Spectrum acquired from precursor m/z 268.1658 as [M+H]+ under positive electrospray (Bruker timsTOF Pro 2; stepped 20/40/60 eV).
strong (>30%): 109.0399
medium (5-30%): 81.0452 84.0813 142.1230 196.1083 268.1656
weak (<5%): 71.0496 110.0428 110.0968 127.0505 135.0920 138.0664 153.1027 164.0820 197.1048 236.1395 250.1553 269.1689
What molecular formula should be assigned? C13H21N3O3. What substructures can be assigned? amide, methoxy, morpholine, imidazole. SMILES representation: COCC1CN(C(=O)c2cn(C)cn2)CC(C)(C)O1.
